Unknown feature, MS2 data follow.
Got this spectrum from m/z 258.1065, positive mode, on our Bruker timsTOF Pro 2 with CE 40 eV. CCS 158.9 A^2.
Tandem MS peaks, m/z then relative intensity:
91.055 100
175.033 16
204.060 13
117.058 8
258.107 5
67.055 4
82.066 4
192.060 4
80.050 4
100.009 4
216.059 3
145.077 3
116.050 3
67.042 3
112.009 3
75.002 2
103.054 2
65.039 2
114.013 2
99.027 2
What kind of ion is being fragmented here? [M+H-H2O]+
Uncharged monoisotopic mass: 275.1092
Determine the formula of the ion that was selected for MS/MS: C14H16N3S+
Annotate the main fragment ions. 204.060 C10H10N3S+; 175.033 C9H7N2S+; 91.055 C7H7+; 82.066 C5H8N+; 67.055 C5H7+
Formula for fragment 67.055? C5H7+
Neutral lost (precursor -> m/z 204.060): C4H6
Diagnostic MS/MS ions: 91.055 = benzyl/tropylium
What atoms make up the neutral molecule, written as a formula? C14H17N3OS
What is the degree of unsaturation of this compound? 8
Which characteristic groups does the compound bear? alcohol; benzene ring
Structure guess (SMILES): OC(CNc1nnc(Cc2ccccc2)s1)C1CC1
